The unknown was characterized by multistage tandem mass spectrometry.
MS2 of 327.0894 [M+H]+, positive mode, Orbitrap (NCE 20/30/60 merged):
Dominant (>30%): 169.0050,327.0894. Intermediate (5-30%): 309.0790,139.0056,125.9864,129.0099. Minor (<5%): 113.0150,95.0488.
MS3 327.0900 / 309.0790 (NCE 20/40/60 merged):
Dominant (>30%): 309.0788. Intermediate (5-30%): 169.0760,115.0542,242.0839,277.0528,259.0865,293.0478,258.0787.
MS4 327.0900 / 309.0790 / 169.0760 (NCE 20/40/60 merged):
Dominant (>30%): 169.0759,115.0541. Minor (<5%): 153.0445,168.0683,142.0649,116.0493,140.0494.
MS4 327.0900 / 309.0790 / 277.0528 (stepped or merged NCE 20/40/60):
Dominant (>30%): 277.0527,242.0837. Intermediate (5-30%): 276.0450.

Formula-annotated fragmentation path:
C18H16ClN2O2+, minus H2O gives C18H14ClN2O+, minus C7H5ClO gives C11H9N2+
C18H16ClN2O2+, minus H2O gives C18H14ClN2O+, minus CH4O gives C17H10ClN2+
{"formula": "C18H15ClN2O2", "smiles": "COc1ccc(Cl)cc1C(=O)Nc1cccc2ccc(C)nc12"}
